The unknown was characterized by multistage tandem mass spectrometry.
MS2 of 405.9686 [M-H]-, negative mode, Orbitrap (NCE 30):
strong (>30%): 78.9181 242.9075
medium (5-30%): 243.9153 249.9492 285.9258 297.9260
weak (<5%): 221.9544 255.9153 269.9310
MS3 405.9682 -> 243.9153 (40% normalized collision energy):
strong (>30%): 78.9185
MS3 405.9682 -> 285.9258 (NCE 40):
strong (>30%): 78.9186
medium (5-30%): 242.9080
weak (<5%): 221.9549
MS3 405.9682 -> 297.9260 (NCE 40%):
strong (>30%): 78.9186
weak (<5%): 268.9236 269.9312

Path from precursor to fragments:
C14H14BrClNO6- -(C6H10O5)-> C8H4BrClNO-
C14H14BrClNO6- -(C4H8O4)-> C10H6BrClNO2-
C14H14BrClNO6- -(C3H8O4)-> C11H6BrClNO2-
{"formula": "C14H15BrClNO6", "class": "Organic oxygen compounds > Organooxygen compounds > Carbohydrates and carbohydrate conjugates", "name": "X-Gal", "smiles": "OCC1OC(Oc2c[nH]c3ccc(Br)c(Cl)c23)C(O)C(O)C1O"}
